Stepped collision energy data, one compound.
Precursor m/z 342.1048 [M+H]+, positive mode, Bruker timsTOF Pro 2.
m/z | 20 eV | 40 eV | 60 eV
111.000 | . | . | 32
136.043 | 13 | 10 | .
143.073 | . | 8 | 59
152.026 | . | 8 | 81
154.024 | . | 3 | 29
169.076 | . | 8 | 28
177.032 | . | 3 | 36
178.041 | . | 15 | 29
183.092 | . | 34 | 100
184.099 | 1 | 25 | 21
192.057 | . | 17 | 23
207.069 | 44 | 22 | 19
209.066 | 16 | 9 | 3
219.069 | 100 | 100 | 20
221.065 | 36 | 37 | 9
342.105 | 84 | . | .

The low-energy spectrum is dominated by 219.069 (C12H12ClN2+), the high-energy spectrum by 183.092 (C12H11N2+).
For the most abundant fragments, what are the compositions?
219.069 C12H12ClN2+, 207.069 C11H12ClN2+, 184.099 C12H12N2+, 183.092 C12H11N2+, 169.076 C11H9N2+, 136.043 C4H10NO2S+, 111.000 C6H4Cl+
Which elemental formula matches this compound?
C15H20ClN3O2S
Structure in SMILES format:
Cc1nn(-c2ccc(Cl)cc2)c(C)c1CNCCS(C)(=O)=O
